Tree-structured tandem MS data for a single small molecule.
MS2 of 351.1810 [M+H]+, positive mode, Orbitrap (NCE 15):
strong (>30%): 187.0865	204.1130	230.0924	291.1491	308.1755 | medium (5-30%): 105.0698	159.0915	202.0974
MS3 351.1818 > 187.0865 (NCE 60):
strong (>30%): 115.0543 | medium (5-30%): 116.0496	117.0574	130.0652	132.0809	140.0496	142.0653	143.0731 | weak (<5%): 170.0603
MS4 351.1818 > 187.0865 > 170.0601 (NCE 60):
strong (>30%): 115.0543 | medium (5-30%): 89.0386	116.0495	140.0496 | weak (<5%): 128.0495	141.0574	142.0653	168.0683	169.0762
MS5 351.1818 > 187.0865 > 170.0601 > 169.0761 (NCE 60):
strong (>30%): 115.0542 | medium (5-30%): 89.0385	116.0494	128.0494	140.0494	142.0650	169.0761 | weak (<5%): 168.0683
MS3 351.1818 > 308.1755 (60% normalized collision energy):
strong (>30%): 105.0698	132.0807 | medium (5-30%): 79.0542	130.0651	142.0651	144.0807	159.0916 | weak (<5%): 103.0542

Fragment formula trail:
C20H23N4O2+ -(C9H12N2O)-> C11H11N2O+ -(H3N)-> C11H8NO+
C20H23N4O2+ -(CHNO)-> C19H22N3O+
Question: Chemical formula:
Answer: C20H22N4O2
Question: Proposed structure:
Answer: CC(NC(=O)C(Cc1c[nH]c2ccccc12)NC(N)=O)c1ccccc1
